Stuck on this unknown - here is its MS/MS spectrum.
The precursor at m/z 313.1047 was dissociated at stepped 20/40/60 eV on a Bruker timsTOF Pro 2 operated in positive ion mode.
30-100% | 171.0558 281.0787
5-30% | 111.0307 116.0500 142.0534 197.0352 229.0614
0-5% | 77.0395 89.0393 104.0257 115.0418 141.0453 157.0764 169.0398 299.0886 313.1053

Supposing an [M+H]+ ion, M works out to 313.1047 - 1.0073 = 312.0974 Da.
Got 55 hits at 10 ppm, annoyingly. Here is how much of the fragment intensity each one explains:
C14H12N6O3 +1.1 ppm, 100%
C11H13FN6O4 -2.6 ppm, 96%
C9H13ClN10O +3.8 ppm, 99%
Rather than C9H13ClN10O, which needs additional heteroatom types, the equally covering C14H12N6O3 is selected (+1.1 ppm, RDBE 12).
What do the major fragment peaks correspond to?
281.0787 C13H9N6O2+, loss of methanol (CH4O)
229.0614 C12H9N2O3+, loss of C2H4N4
197.0352 C11H5N2O2+, loss of C3H8N4O
171.0558 C10H7N2O+, loss of C4H6N4O2
142.0534 C9H6N2+, loss of C5H7N4O3
111.0307 C3H3N4O+, loss of C11H10N2O2
Possible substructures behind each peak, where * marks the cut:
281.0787 *C(=O)c1cc(C(=O)Nc2nnc[nH]2)n(-c2ccccc2)n1
229.0614 *C(=O)c1cc(C(=O)OC)nn1-c1ccccc1
197.0352 *C(=O)c1cc(C(*)=O)n(-c2ccccc2)n1
142.0534 *c1cc(*)n(-c2ccccc2)n1
Output: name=methyl 1-phenyl-5-[(4H-1,2,4-triazol-3-yl)carbamoyl]-1H-pyrazole-3-carboxylate; formula=C14H12N6O3; smiles=COC(=O)c1cc(C(=O)Nc2nnc[nH]2)n(-c2ccccc2)n1
